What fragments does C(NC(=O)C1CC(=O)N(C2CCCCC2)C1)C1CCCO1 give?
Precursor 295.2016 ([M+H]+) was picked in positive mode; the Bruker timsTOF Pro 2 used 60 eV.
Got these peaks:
67.0552,30 (C5H7+) | 83.0129,21 (C4H3O2+) | 83.0862,70 (C6H11+) | 84.0449,100 (C4H6NO+) | 84.0816,24 (C5H10N+) | 85.0653,41 (C5H9O+) | 100.0394,37 (C4H6NO2+) | 112.0397,42 (C5H6NO2+)
CCS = 177.6
